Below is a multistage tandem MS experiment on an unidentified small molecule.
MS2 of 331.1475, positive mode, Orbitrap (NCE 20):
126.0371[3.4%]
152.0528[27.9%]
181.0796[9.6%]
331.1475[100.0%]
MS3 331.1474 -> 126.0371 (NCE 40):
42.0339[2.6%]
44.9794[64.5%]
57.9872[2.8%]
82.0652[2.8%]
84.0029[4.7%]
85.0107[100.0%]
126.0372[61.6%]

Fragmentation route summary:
C18H23N2O2S+ -(C12H15NO2)-> C6H8NS+
ADDUCT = [M+H]+
FORMULA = C18H22N2O2S
SMILES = Cc1cccc(OCC(=O)N(C)C2CCCc3nc(C)sc32)c1
